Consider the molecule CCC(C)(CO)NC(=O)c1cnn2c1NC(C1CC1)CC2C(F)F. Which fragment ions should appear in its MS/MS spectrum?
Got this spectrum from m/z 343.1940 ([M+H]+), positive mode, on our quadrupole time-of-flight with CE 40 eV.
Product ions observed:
Mass	abundance
240.0948	1.00
162.0668	0.82
179.0938	0.21
161.0831	0.18
198.0481	0.14
111.0611	0.13
257.1215	0.12
110.0356	0.12
343.1954	0.08
109.0454	0.06
91.0550	0.06
180.0771	0.05
239.1109	0.05
247.1560	0.04
120.0561	0.04
142.0418	0.04
